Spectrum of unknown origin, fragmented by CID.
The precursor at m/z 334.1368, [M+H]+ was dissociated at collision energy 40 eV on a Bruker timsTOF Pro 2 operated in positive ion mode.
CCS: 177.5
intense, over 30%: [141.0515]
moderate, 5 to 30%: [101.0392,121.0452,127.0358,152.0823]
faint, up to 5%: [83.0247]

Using [M+H]+, the arithmetic 334.1368 - 1.0073 gives 333.1295 Da for M.
Filtering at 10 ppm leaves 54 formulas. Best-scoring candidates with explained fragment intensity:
C12H15N9O3 -0.8 ppm, 100%
C14H18F3N3O3 -1.5 ppm, 100%
C17H17F2N3O2 +1.9 ppm, 100%
On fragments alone C17H17F2N3O2 and C12H15N9O3 are a draw. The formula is C17H17F2N3O2 (+1.9 ppm, RDBE 10).
Assigned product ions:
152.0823 C7H10N3O+, loss of C10H8F2O
141.0515 C8H7F2+, loss of C9H11N3O2
127.0358 C7H5F2+, loss of C10H13N3O2
121.0452 C8H6F+, loss of C9H12FN3O2
Substructures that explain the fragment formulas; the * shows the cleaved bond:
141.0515 *C(C)c1ccc(F)cc1F
127.0358 *C(*)c1ccc(F)cc1F
Compound: 5-[2-(2,4-difluorophenyl)propyl]-3-(2-propyl-1,3-oxazol-4-yl)-1,2,4-oxadiazole. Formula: C17H17F2N3O2. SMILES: CCCc1nc(-c2noc(CC(C)c3ccc(F)cc3F)n2)co1.
